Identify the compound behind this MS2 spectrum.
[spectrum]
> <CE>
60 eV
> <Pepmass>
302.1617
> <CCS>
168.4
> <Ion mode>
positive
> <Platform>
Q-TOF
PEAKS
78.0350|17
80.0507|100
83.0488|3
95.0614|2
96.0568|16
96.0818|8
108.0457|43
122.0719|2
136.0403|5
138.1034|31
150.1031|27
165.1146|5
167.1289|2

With [M+H]+ as the ion type, we get M = 302.1617 - 1.0073 = 301.1544.
23 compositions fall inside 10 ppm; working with C15H19N5O2 (+1.8 ppm; RDBE 9).
Breaking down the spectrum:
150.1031 C8H12N3+, loss of C7H8N2O2
138.1034 C7H12N3+, loss of C8H8N2O2
108.0457 C6H6NO+, loss of C9H14N4O
80.0507 C5H6N+, loss of C10H14N4O2
78.0350 C5H4N+, loss of C10H16N4O2
Each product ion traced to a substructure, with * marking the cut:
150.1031 *Cc1nnc2n1CCCCC2
138.1034 *c1nnc2n1CCCCC2
108.0457 *Cn1ccccc1=O
Annotation: O=C(Cn1ccccc1=O)NCc1nnc2n1CCCCC2, C15H19N5O2
